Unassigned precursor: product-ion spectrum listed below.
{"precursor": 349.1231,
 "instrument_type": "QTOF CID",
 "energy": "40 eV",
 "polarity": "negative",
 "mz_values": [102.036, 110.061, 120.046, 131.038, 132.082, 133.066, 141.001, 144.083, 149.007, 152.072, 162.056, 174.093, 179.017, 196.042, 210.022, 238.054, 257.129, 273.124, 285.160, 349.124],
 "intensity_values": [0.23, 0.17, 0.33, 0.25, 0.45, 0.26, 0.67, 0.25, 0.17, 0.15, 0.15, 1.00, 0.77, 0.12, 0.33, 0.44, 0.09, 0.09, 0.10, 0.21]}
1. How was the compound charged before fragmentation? [M-H]-
2. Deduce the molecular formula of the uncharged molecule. C17H22N2O4S
3. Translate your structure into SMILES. O=C1CCCCC(CC(=O)NC2CCS(=O)(=O)c3ccccc32)N1
